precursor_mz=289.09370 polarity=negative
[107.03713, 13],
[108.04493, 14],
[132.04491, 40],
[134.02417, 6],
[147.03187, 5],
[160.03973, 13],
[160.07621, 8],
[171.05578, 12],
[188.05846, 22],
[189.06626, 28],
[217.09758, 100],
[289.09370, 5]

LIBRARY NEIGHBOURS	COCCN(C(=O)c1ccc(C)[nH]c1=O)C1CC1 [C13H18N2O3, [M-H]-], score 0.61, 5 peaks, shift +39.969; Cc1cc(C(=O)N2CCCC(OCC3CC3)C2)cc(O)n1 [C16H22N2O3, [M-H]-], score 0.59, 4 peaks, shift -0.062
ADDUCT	[M-H]-
CANDIDATE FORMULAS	C9H18F3N2O3P (+0.9 ppm), C11H16F2N4OS (-1.1 ppm), C13H14N4O4 (-1.8 ppm), C8H14F4N4O3 (+2.7 ppm); 17 CHNOPSFCl formulas within 5 ppm
FORMULA	C13H14N4O4
FRAGMENTS	134.02417 C7H4NO2-; 132.04491 C8H6NO-; 108.04493 C6H6NO-
SMILES	CCOc1ccccc1NC(=O)c1cn(CC(=O)O)nn1
INSTRUMENT	Orbitrap ID-X
COLLISION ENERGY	NCE 15/20/60 merged
